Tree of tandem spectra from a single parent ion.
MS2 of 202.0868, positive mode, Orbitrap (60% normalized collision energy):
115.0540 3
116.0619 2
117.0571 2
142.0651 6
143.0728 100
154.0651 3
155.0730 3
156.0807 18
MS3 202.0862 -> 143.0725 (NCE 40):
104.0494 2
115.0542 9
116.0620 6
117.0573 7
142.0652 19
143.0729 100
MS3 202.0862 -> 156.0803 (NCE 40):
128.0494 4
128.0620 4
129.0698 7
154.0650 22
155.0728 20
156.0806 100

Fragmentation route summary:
C12H12NO2+ -(C2H3O2)-> C10H9N+
C12H12NO2+ -(CH2O2)-> C11H10N+
adduct	[M+H]+
formula	C12H11NO2
smiles	O=C(O)CCc1ccnc2ccccc12
name	4-quinolinepropanoic acid
